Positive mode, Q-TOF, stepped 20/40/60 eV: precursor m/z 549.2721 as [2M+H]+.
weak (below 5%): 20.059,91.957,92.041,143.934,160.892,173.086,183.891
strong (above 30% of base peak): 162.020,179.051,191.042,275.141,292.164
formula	C15H18N2O3
precursor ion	C30H37N4O6+
fragments	275.141 C15H19N2O3+, 162.020 C8H4NO3+
groups	amide, benzene ring
smiles	CC(C)C1(CNC(=O)c2cccc3oc(=O)[nH]c23)CC1
name	2-oxo-N-{[1-(propan-2-yl)cyclopropyl]methyl}-2,3-dihydro-1,3-benzoxazole-4-carboxamide
